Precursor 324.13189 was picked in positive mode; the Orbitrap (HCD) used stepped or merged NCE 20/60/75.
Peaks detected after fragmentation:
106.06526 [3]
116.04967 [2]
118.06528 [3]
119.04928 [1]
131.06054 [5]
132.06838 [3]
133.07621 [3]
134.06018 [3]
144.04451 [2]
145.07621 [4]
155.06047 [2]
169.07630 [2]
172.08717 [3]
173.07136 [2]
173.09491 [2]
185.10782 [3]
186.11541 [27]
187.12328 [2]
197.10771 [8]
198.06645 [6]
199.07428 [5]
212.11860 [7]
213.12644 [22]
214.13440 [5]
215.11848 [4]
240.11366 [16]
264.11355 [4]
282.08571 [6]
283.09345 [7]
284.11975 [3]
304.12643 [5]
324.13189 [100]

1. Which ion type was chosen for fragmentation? [M+H]+
2. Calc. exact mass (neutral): 323.1245
3. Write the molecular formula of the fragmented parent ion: C16H17F3N3O+
4. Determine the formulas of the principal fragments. 240.11366 C14H14N3O+; 197.10771 C13H13N2+; 186.11541 C12H14N2+
5. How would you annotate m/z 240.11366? C14H14N3O+
6. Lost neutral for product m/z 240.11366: C2H3F3
7. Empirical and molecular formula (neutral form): C16H16F3N3O
8. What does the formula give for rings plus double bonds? 9
9. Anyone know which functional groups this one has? amide, benzene ring, imidazole, trifluoromethyl
10. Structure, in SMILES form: O=C(CC(F)(F)F)Nc1cccc(-c2cn3c(n2)CCCC3)c1
